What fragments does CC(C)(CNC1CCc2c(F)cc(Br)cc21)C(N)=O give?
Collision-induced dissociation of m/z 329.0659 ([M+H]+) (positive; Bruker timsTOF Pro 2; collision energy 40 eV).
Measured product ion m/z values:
peak_mz:134.053 | ab:1000; peak_mz:212.971 | ab:443; peak_mz:100.076 | ab:440; peak_mz:72.081 | ab:45; peak_mz:133.045 | ab:38
